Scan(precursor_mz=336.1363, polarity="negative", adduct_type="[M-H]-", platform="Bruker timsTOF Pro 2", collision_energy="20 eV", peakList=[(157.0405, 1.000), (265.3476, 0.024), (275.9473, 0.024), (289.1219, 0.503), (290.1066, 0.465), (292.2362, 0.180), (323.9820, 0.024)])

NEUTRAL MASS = 337.1426
FORMULA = C19H19N3O3
SMILES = N#Cc1cccc(CNC(=O)N2CCOC(c3cccc(O)c3)C2)c1
